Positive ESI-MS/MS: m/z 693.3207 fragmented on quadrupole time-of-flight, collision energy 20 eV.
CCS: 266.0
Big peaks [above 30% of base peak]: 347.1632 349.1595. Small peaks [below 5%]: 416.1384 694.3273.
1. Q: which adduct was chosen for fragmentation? [2M+H]+
2. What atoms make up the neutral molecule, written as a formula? C18H23ClN4O
